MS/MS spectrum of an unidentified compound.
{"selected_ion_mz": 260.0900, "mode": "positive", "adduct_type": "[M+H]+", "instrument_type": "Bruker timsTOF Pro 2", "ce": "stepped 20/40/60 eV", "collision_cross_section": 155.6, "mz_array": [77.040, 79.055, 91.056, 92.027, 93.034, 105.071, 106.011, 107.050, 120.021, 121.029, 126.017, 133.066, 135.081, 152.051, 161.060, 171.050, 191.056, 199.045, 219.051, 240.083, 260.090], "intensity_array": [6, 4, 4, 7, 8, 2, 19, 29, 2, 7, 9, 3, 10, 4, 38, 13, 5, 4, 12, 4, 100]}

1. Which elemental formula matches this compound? C12H12F3NO2
2. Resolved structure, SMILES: C=CCOc1ccc(C(=O)NCC(F)(F)F)cc1
